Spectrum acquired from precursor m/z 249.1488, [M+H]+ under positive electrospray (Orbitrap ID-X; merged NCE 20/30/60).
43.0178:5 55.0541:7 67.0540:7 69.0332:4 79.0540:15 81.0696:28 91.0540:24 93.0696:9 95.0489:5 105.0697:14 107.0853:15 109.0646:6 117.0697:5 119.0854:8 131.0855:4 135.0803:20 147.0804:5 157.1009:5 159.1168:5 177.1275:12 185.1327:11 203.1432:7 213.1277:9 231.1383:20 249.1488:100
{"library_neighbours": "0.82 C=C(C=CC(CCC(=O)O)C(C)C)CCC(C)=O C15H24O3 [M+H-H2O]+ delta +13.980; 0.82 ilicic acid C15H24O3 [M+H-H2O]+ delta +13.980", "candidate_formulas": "C15H20O3 (+1.1 ppm), C8H20N6OS (-1.6 ppm), C13H22F2S (+2.0 ppm), C12H21FO4 (-3.5 ppm), C10H21ClN4O (+4.6 ppm)", "formula": "C15H20O3", "fragments": "231.1383 C15H19O2+, 135.0803 C9H11O+, 91.0540 C7H7+, 81.0696 C6H9+, 79.0540 C6H7+", "class": "Prenol lipids / Sesquiterpenoids", "groups": "carboxylic acid; ketone", "name": "Rupestonic acid", "smiles": "C=C(C(=O)O)C1CCC(C)C2CC(=O)C(C)=C2C1", "main_family": "Asteraceae"}
